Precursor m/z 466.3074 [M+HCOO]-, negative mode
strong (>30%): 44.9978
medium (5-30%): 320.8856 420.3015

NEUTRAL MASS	421.3093
CANDIDATE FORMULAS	C27H39N3O (-0.3 ppm), C25H44NO2P (-4.2 ppm), C17H40FN9S (-4.6 ppm); 11 CHNOPSFCl formulas within 5 ppm
FORMULA	C27H39N3O
PRECURSOR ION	C28H40N3O3-
NEUTRAL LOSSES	CH2O2 (formic acid from the adduct) to 420.3015
NAME	Nevanimibe
SMILES	CC(C)c1cccc(C(C)C)c1NC(=O)NCC1(c2ccc(N(C)C)cc2)CCCC1
INSTRUMENT	Orbitrap ID-X
COLLISION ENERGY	NCE 15%
